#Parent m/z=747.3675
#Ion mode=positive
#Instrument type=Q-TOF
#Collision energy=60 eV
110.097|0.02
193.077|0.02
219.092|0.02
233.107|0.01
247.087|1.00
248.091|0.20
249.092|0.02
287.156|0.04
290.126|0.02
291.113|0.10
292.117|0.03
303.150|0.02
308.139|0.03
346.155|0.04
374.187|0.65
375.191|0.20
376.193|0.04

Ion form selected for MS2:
[2M+H]+
Neutral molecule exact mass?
373.1790
Neutral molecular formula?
C23H23N3O2
Q: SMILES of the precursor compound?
O=C(c1cccc(-n2nccc2-c2ccccc2)c1)N1CCOC2(CCC2)C1
